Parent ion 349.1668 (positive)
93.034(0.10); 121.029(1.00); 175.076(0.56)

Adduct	[M+H]+
Formula	C20H20N4O2
Fragments	175.076 C11H11O2+, 121.029 C7H5O2+, 93.034 C6H5O+
Rdbe	13
Smiles	Cc1n[nH]c(-c2ccccc2NC(=O)c2ccc(OCC3CC3)cc2)n1
Name	4-(cyclopropylmethoxy)-N-[2-(3-methyl-1H-1,2,4-triazol-5-yl)phenyl]benzamide
Instrument	Bruker timsTOF Pro 2
Collision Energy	20/40/60 eV combined
Ccs	193.5
